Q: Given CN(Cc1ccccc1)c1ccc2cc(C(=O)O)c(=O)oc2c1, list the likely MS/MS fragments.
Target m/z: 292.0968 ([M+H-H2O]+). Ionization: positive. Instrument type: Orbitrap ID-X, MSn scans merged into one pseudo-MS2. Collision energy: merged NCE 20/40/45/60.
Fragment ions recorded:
51.023; 4%
63.023; 4%
65.039; 41%
91.054; 100% C7H7+
292.098; 17% C18H14NO3+
